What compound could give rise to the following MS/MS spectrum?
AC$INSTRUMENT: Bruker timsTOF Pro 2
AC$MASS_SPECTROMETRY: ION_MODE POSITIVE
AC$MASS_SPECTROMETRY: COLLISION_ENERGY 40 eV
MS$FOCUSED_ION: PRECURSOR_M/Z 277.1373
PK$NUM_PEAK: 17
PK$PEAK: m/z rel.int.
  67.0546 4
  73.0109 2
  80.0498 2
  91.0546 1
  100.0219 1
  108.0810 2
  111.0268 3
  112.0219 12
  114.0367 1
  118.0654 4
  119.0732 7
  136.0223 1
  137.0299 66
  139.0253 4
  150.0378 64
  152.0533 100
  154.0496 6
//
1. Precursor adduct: [M+H]+
2. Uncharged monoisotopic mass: 276.1296
3. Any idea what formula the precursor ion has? C15H21N2OS+
4. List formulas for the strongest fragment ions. 152.0533 C8H10NS+; 150.0378 C8H8NS+; 137.0299 C7H7NS+
5. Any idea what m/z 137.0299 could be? C7H7NS+
6. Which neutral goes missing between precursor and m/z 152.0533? C7H11NO
7. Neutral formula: C15H20N2OS
8. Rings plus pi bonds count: 7
9. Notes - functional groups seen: amide; thiazole
10. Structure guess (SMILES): Cc1csc(C(NC(=O)CC2C=CCC2)C2CC2)n1
